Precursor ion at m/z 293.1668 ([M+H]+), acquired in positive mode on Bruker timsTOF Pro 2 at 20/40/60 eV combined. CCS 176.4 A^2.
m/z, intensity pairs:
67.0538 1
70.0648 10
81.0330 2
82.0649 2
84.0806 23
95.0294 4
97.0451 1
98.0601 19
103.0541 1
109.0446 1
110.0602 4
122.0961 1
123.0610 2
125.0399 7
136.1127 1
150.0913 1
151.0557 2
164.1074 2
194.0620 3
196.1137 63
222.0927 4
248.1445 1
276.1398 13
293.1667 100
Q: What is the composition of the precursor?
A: C16H22FN2O2+
Q: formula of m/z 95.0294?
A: C6H4F+
Q: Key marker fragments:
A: 84.0806 = tetrahydropyridinium (piperidine type)
Q: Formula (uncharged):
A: C16H21FN2O2
Q: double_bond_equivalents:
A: 7
Q: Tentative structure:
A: C1(N)CC(C(=O)N2CCC(Oc3cccc(F)c3)CC2)C1
